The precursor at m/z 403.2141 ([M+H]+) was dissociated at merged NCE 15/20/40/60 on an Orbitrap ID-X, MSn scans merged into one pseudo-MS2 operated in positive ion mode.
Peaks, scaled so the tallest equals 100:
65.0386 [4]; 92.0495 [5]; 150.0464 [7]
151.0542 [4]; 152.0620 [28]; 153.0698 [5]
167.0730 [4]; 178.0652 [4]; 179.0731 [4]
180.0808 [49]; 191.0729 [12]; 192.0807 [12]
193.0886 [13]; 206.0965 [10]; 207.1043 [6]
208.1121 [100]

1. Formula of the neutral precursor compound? C24H26N4O2
2. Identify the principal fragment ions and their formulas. 208.1121 C15H14N+; 206.0965 C15H12N+; 193.0886 C14H11N+; 192.0807 C14H10N+; 191.0729 C14H9N+; 180.0808 C13H10N+; 152.0620 C12H8+; 150.0464 C12H6+
3. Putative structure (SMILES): CCN(C(=O)c1cc2n(n1)CCCO2)C(c1cccnc1)c1ccc2c(c1)CCC2
